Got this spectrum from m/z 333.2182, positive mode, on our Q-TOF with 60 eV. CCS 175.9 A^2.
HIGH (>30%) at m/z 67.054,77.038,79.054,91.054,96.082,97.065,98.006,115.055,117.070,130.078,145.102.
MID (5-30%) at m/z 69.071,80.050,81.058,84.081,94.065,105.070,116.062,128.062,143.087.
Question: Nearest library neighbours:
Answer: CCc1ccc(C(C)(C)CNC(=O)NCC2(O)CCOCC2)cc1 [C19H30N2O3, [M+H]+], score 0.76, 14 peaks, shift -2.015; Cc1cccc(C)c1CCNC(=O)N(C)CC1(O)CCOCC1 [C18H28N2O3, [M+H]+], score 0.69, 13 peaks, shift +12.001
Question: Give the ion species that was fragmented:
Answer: [M+H]+
Question: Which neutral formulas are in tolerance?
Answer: C19H28N2O3 (+2.8 ppm), C14H29ClN6O (+5.4 ppm), C13H29N6O2P (+5.9 ppm), C14H28F4N2O2 (+6.7 ppm); 18 CHNOPSFCl formulas within 10 ppm
Question: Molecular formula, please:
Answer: C19H28N2O3
Question: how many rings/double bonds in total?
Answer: 7
Question: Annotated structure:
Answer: COC1(CNC(=O)NCC2CCCc3ccccc32)CCOCC1
